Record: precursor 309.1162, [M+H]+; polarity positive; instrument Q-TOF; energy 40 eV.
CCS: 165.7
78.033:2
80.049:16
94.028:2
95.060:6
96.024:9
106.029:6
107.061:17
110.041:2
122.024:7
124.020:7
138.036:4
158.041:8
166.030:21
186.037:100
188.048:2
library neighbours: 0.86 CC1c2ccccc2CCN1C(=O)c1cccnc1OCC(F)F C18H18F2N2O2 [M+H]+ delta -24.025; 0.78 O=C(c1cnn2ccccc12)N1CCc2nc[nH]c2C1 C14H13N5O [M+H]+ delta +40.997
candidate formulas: C14H14F2N4O2 (+1.4 ppm), C9H15ClF2N8 (+4.2 ppm), C9H14F6N4O (+5.7 ppm); 45 CHNOPSFCl formulas within 10 ppm
formula: C14H14F2N4O2
smiles: O=C(c1cccnc1OCC(F)F)N1CCc2[nH]ncc2C1
